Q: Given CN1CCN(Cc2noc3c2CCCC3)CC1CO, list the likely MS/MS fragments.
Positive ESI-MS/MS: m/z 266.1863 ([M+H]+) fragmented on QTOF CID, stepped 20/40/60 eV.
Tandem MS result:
strong (>30%): 266.187 [C14H24N3O2+]
medium (5-30%): 97.077 [C5H9N2+] 98.084 [C5H10N2+] 100.076 [C5H10NO+] 112.100 [C6H12N2+] 113.108 [C6H13N2+] 128.095 [C6H12N2O+] 143.119 [C7H15N2O+] 248.176 [C14H22N3O+]
weak (<5%): 82.066 [C5H8N+] 99.092 [C5H11N2+] 111.092 [C6H11N2+] 125.108 [C7H13N2+] 179.119 [C10H15N2O+] 191.119 [C11H15N2O+] 205.135 [C12H17N2O+]
Collision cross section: 163.2
